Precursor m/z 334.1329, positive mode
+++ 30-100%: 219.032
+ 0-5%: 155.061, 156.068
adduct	[M+H]+
neutral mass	333.1244
candidate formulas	C13H21FN3O4P (+0.8 ppm), C17H20ClN3O2 (+3.7 ppm), C12H17F6N3O (-5.9 ppm), C12H20ClF4N3O (+7.6 ppm), C10H16F5N5O2 (+9.6 ppm); 56 CHNOPSFCl formulas within 10 ppm
formula	C17H20ClN3O2
fragments	219.032 C11H8ClN2O+, 156.068 C10H8N2+
smiles	Cc1cc(C(=O)NCC2(C)CCOC2)nn1-c1cccc(Cl)c1
instrument	Bruker timsTOF Pro 2
collision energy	40 eV
ccs	182.2
